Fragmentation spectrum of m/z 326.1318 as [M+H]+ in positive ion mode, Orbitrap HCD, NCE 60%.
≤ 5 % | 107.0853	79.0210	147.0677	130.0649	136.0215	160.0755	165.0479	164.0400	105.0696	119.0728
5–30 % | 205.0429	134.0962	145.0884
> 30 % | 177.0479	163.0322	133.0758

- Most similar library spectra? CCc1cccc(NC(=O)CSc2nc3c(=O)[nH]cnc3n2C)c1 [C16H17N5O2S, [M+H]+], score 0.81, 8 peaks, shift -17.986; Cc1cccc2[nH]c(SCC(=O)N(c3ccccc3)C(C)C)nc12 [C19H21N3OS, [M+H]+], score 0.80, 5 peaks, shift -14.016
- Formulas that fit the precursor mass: C10H20F5N3OS (-0.6 ppm), C18H19N3OS (-1.1 ppm), C12H22Cl2FN5 (+2.8 ppm); 23 CHNOPSFCl formulas within 5 ppm
- Determine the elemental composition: C18H19N3OS
- Major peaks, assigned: 177.0479 C9H9N2S+, 163.0322 C8H7N2S+, 133.0758 C8H9N2+
- Structural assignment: Cc1ccc2nc(SCC(=O)Nc3ccc(C)c(C)c3)[nH]c2c1
